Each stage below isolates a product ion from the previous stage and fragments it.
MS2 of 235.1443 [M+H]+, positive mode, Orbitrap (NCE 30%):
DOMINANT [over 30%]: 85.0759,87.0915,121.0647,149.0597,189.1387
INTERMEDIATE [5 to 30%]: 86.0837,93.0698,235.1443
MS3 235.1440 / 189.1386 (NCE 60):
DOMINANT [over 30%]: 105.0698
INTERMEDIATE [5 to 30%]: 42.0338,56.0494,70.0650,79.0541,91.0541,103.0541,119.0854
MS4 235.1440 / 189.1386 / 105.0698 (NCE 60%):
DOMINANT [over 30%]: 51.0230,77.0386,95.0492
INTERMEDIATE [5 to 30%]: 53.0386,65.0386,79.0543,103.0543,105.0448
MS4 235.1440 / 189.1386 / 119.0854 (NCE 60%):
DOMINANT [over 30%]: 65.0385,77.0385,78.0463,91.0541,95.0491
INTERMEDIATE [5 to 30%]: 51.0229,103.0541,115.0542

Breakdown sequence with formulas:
C13H19N2O2+, minus CH2O2 gives C12H17N2+, minus C4H8N2 gives C8H9+
Formula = C13H18N2O2
Smiles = Cc1cccc(C(C(=O)O)N2CCNCC2)c1
